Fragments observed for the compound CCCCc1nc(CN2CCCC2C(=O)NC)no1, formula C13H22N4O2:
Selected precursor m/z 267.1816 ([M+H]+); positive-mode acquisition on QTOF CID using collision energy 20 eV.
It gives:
70.065[41.6] [C4H8N+];
82.065[2.1] [C5H8N+];
124.088[2.8] [C6H10N3+];
141.103[100.0] [C7H13N2O+];
183.124[2.0] [C8H15N4O+];
208.145[37.0] [C11H18N3O+];
267.182[8.9] [C13H23N4O2+]
